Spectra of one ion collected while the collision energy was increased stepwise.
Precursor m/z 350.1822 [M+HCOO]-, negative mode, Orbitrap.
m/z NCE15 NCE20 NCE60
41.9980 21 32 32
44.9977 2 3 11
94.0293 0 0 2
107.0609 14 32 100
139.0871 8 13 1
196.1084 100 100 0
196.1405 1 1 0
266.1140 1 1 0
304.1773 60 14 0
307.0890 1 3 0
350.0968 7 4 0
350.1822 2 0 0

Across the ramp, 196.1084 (C9H14N3O2-) is the base peak at the low end and 107.0609 (C6H7N2-) at the high end.
{"formula": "C15H23N5O2", "smiles": "CNC(=O)CN1CCC(NC(=O)Nc2ccnc(C)c2)CC1"}
